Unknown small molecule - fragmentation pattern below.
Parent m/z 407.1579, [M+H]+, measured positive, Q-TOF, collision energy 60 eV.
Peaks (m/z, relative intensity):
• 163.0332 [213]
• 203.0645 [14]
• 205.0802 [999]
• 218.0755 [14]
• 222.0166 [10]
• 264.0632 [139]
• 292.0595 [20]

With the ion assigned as [M+H]+, the free molecule has mass 407.1579 - 1.0073 = 406.1506.
A 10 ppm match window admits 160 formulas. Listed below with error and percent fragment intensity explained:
C21H21F3N2O3 +0.5 ppm, 100%
C16H27FN4O3S2 -0.6 ppm, 100%
C15H23FN4O8 +1.6 ppm, 100%
C19H26N4O2S2 +2.2 ppm, 100%
Equally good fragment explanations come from C19H26N4O2S2 and C21H21F3N2O3. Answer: C19H26N4O2S2, with +2.2 ppm error and RDBE 9.
How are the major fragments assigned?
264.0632 C12H14N3S2+, loss of C7H13NO2
205.0802 C11H13N2S+, loss of C8H14N2O2S
Cleaved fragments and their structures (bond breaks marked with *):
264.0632 *CSc1nc(N)c2c3c(sc2n1)CC(C)CC3
205.0802 *c1nc(*)c2c3c(sc2n1)CC(C)CC3
Formula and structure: C19H26N4O2S2; CC1CCc2c(sc3nc(SCC(=O)N4CC(C)OC(C)C4)nc(N)c23)C1
